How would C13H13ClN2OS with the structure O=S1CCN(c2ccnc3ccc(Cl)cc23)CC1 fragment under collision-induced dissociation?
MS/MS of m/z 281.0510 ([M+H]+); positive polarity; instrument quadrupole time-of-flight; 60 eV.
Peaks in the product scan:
LARGE, 30-100%: 143.0739,178.0419,169.0766 [C11H9N2+],203.0377 [C11H8ClN2+],163.0189,177.0345,156.0686 [C10H8N2+],115.0550,129.0576 [C9H7N+],179.0382,205.0529 [C11H10ClN2+]
MEDIUM, 5-30%: 142.0662,168.0687 [C11H8N2+],77.0063 [C2H5OS+],155.0619
